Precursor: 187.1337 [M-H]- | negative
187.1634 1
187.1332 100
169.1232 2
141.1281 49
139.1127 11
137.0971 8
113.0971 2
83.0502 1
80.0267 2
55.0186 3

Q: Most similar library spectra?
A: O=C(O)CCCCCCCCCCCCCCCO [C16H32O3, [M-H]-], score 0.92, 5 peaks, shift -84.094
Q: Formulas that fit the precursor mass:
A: C10H20O3 (-1.4 ppm)
Q: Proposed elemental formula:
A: C10H20O3
Q: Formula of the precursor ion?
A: C10H19O3-
Q: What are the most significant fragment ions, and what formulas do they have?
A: 141.1281 C9H17O-; 139.1127 C9H15O-; 137.0971 C9H13O-
Q: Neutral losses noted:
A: CH2O2 (formic acid (or H2O + CO)) to 141.1281
Q: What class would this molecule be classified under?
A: Hydroxy acids and derivatives
Q: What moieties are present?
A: carboxylic acid, alcohol, long alkyl chain
Q: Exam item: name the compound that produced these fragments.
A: hydroxydecanoic acid
Q: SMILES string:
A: CCCCCCCCC(O)C(=O)O
Q: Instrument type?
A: Orbitrap ID-X, MSn scans merged into one pseudo-MS2
Q: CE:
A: NCE 20/40/45/60 merged
